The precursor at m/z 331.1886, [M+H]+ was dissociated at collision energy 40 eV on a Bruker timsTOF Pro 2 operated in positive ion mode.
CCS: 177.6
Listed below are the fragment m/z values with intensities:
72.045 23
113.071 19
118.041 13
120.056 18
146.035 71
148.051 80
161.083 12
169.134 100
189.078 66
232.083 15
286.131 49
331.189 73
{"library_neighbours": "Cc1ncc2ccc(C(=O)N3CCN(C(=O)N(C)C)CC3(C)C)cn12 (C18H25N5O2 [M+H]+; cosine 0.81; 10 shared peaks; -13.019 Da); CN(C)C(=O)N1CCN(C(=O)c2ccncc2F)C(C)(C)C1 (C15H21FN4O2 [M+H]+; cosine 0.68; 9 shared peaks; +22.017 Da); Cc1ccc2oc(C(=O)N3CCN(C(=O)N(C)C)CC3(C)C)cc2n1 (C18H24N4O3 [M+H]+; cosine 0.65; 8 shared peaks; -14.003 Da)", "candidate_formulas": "C13H23FN6O3 (-0.7 ppm), C16H22N6O2 (+2.7 ppm), C21H24F2O (+5.5 ppm), C11H20F2N10 (-8.2 ppm); 37 CHNOPSFCl formulas within 10 ppm", "formula": "C16H22N6O2", "fragments": "286.131 C14H16N5O2+; 189.078 C9H9N4O+; 169.134 C9H17N2O+; 148.051 C7H6N3O+; 146.035 C7H4N3O+", "groups": "amide, urea, pyridine, piperazine", "smiles": "CN(C)C(=O)N1CCN(C(=O)c2ccc3nncn3c2)C(C)(C)C1", "name": "N,N,3,3-tetramethyl-4-{[1,2,4]triazolo[4,3-a]pyridine-6-carbonyl}piperazine-1-carboxamide"}
